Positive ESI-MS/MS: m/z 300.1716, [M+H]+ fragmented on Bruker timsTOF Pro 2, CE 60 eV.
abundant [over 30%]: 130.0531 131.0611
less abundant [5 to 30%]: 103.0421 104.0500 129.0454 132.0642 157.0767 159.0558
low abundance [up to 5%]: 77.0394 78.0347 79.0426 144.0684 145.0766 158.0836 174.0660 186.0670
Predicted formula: C17H21N3O2. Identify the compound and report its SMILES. COC1CCN(C(=O)c2cnc3cnccc3c2)CC1(C)C.
